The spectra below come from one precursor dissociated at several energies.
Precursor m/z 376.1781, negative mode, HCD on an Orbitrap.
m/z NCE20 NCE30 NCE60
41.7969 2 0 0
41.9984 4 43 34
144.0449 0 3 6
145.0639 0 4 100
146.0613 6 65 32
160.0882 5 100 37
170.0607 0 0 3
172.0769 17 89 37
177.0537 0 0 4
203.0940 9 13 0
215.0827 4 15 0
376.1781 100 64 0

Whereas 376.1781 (C21H22N5O2-) is the most intense fragment under gentle conditions, 145.0639 (C8H7N3-) prevails under harsh ones.
Ionized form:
[M-H]-
Write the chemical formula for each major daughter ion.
215.0827 C12H11N2O2-, 203.0940 C10H11N4O-, 172.0769 C11H10NO-, 160.0882 C9H10N3-, 146.0613 C9H8NO-, 145.0639 C8H7N3-, 41.9984 CNO-
What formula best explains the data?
C21H23N5O2
Give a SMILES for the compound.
Cc1nc2c(cc1C(=O)NC(C)c1ccc3c(c1)CCC(=O)N3)c(C)nn2C
